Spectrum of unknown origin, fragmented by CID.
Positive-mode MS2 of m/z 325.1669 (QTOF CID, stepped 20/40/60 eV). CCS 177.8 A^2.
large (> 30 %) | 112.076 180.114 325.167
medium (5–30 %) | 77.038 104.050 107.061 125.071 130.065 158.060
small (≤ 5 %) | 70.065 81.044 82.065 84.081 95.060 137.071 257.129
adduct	[M+H]+
formula	C18H20N4O2
smiles	c1ccc(-c2cc(CN3CCOC(Cn4cccn4)C3)on2)cc1
